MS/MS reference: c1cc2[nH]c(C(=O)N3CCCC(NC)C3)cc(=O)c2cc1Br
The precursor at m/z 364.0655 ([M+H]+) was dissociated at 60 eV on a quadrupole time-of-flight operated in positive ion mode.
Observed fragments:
221.956 999 C9H5BrNO+
193.961 375 C8H5BrN+
166.950 152
84.082 119 C5H10N+
115.043 92 C8H5N+
239.967 79
143.037 33 C9H5NO+
